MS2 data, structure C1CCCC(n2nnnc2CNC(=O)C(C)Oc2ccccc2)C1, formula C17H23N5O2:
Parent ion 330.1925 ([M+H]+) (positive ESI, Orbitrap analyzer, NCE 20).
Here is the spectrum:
Peak m/z	Int.
56.0492	10
100.0614	25
121.0644	38
126.0770	40
150.0911	2
154.0720	3
182.1398	8
208.1556	6
248.1142	100
330.1906	13
